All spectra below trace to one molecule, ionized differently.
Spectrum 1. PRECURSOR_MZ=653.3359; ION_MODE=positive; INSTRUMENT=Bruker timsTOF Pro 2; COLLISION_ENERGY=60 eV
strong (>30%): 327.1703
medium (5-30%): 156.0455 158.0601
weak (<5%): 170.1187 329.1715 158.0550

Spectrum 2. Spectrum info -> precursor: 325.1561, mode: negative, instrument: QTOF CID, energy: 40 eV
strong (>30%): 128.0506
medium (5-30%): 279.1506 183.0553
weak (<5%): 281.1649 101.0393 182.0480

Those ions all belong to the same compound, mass 326.1643 from 653.3359 as [2M+H]+; 326.1634 from 325.1561 as [M-H]-.
Q: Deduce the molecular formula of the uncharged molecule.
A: C19H22N2O3
Q: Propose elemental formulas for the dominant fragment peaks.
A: from the [M-H]- precursor, 281.1649 C18H21N2O-, 279.1506 C18H19N2O-, 183.0553 C11H7N2O-, 128.0506 C9H6N-
Q: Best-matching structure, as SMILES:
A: CC(C)(C(=O)O)C1CCCN(C(=O)c2cccc3cnccc23)C1
